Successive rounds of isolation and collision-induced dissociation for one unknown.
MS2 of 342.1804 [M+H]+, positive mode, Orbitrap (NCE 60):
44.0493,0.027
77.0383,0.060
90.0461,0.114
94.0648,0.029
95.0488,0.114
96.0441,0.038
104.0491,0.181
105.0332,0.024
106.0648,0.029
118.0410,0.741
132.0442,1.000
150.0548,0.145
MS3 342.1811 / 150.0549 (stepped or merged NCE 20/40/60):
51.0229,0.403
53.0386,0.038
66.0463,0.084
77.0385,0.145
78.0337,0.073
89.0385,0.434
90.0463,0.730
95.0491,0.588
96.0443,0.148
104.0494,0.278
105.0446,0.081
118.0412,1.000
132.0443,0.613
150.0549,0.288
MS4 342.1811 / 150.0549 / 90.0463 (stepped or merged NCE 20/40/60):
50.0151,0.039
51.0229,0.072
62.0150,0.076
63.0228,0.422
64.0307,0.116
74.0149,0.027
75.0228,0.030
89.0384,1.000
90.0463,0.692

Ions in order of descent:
C19H24N3O3+, minus C11H16N2O gives C8H8NO2+, minus CH2NO2 gives C7H6+
Molecular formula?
C19H23N3O3
Structure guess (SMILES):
C(CC)CN(Cc1ccc(C(=O)NO)cc1)C(=O)Nc1ccccc1
State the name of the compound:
Nexturastat A
